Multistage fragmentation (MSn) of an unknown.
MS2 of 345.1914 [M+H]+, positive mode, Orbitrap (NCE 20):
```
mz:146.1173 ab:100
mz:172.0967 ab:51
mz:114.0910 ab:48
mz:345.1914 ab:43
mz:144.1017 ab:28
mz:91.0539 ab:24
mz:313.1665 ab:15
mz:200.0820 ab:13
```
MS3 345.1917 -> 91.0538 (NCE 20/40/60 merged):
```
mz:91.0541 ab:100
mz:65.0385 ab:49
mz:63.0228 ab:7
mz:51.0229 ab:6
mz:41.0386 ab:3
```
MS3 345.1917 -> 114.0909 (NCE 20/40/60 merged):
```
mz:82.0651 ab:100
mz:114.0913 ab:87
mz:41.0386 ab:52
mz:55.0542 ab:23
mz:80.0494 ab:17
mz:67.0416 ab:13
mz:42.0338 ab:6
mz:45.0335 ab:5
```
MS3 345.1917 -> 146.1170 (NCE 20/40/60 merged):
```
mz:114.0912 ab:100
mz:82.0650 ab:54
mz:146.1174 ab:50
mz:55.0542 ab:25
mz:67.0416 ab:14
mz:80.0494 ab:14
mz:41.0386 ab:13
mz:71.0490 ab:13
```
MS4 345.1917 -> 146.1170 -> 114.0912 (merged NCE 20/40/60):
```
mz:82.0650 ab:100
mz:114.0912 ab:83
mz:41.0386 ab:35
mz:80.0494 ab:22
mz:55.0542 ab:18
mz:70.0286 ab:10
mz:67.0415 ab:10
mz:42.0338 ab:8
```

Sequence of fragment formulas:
C18H25N4O3+ -(C11H18N4O3)-> C7H7+
C18H25N4O3+ -(C12H13N3O2)-> C6H12NO+
C18H25N4O3+ -(C11H9N3O)-> C7H16NO2+ -(CH4O)-> C6H12NO+
Q: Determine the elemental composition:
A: C18H24N4O3
Q: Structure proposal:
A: COCC1CC(OC)CN1C(=O)Nc1cnn(Cc2ccccc2)c1
